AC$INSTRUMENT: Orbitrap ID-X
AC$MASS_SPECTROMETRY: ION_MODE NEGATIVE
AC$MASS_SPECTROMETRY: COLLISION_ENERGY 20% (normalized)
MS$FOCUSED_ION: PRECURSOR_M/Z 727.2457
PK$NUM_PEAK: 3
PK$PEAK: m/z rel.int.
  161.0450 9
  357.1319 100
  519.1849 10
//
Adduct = [M+HCOO]-
Formula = C32H42O16
Class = Lignans, neolignans and related compounds / Lignan glycosides
Np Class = Shikimates and Phenylpropanoids > Lignans > Furofuranoid lignans
Name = Pinoresinol diglucoside
Smiles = COc1cc(C2OCC3C(c4ccc(OC5OC(CO)C(O)C(O)C5O)c(OC)c4)OCC23)ccc1OC1OC(CO)C(O)C(O)C1O
